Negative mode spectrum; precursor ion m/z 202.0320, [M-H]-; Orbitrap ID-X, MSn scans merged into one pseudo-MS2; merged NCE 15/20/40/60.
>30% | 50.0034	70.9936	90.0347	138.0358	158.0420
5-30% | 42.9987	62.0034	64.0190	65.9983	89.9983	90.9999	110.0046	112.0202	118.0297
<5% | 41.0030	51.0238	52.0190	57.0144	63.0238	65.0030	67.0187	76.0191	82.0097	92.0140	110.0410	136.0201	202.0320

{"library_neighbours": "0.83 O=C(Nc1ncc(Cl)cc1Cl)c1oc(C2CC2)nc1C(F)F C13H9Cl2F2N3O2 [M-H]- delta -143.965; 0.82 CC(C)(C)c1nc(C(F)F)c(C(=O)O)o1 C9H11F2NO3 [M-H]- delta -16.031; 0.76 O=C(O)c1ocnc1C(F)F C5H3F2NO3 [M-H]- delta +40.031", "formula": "C8H7F2NO3", "fragments": "158.0420 C7H6F2NO-; 138.0358 C7H5FNO-; 118.0297 C7H4NO-; 90.0347 C6H4N-; 65.9983 C3NO-", "groups": "carboxylic acid", "smiles": "O=C(O)c1oc(C2CC2)nc1C(F)F"}
